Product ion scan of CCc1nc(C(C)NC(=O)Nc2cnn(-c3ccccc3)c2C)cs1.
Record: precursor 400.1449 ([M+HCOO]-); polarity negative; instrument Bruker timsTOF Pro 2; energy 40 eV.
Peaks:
155.0647 1000
172.0884 337
181.0430 247
130.0538 218
109.0401 110
181.0490 60
145.0771 57
87.0279 57
121.0776 52
138.0384 50
87.0352 28
89.0258 26
171.0564 23
Collision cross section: 207.8
